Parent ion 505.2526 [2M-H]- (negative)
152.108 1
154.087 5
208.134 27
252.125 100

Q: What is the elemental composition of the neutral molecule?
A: C13H19NO4
Q: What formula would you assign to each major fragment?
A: 252.125 C13H18NO4-; 208.134 C12H18NO2-; 154.087 C8H12NO2-
Q: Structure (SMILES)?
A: O=C(O)C1CCN(C(=O)C23CCCC2OCC3)C1
Q: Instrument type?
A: Bruker timsTOF Pro 2
Q: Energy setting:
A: 20/40/60 eV combined
Q: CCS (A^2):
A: 222.5
